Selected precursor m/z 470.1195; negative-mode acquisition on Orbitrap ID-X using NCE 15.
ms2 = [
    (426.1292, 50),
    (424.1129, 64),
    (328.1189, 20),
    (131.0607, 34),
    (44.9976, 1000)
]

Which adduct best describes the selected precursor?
[M+HCOO]-
Which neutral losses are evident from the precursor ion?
CH2O2 (formic acid from the adduct) to 424.1129
Write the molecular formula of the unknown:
C20H14F3N7O
rdbe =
16
Which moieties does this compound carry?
amide; benzene ring; pyrimidine; trifluoromethyl
2D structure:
Cc1ccc(-n2nnnc2-c2cnc(-c3ccc(C(N)=O)cc3)nc2C(F)(F)F)cc1
